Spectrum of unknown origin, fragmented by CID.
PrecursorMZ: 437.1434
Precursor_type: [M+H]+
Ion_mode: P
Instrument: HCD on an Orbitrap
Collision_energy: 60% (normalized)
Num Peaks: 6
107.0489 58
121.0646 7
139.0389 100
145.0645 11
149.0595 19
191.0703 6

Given [M+H]+, one obtains M = 437.1434 - 1.0073 = 436.1361 Da.
Accurate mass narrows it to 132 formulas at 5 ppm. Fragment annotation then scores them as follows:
C16H25ClN4O8 +0.1 ppm, 100%
C18H16N10O4 +1.2 ppm, 100%
C21H24O10 -1.9 ppm, 100%
Tied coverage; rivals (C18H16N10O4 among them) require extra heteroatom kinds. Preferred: C21H24O10, -1.9 ppm, RDBE 10.
Identify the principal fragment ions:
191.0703 C11H11O3+, loss of C10H14O7
149.0595 C9H9O2+, loss of C12H16O8
139.0389 C7H7O3+, loss of C14H18O7
121.0646 C8H9O+, loss of C13H16O9
107.0489 C7H7O+, loss of C14H18O9; hydroxybenzyl
Q: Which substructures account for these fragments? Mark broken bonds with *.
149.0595 *CC(O)C(*)c1ccc(O)cc1
107.0489 *C(*)c1ccc(O)cc1
All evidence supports C21H24O10 with the connectivity OCC1OC(Oc2cc(O)c3c(c2)OC(c2ccc(O)cc2)C(O)C3)C(O)C(O)C1O.
How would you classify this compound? Phenylpropanoids and polyketides > Flavonoids > Flavonoid glycosides
